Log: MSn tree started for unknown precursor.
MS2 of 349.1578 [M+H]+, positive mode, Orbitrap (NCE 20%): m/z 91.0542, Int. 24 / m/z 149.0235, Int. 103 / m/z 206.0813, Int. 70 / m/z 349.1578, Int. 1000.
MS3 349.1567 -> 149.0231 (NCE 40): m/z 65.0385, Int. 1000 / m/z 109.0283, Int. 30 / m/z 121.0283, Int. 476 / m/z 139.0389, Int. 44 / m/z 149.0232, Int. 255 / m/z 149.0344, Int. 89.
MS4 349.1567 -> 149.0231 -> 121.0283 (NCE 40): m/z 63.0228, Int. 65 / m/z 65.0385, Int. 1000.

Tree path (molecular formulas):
C18H25N2O3S+ -(C10H20N2S)-> C8H5O3+ -(CO)-> C7H5O2+
What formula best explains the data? C18H24N2O3S. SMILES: O=C(c1ccc2c(c1)OCO2)N1CCCN(C2CCSCC2)CC1.
